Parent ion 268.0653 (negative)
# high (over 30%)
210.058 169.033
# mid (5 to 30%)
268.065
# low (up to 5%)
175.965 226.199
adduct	[M-H-H2O]-
neutral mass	287.0827
formula	C12H17NO5S
precursor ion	C12H14NO4S-
fragments	210.058 C10H12NO2S-, 169.033 C8H9O2S-
groups	carboxylic acid, alcohol, sulfonamide, benzene ring
smiles	CCc1ccccc1S(=O)(=O)NC(CCO)C(=O)O
instrument	Bruker timsTOF Pro 2
collision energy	20/40/60 eV combined
ccs	166.2
